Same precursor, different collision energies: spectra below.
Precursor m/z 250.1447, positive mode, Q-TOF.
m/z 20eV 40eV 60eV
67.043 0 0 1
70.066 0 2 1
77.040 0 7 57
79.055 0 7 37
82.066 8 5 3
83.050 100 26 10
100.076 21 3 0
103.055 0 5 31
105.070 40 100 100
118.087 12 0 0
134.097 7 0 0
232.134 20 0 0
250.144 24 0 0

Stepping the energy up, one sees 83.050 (C5H7O+) lose its lead to 105.070 (C8H9+).
adduct: [M+H]+
fragments: 232.134 C14H18NO2+; 118.087 C5H12NO2+; 105.070 C8H9+; 103.055 C8H7+; 100.076 C5H10NO+; 83.050 C5H7O+; 79.055 C6H7+; 77.040 C6H5+
formula: C14H19NO3
smiles: Cc1cccc(CC(=O)NCC2(O)CCOC2)c1
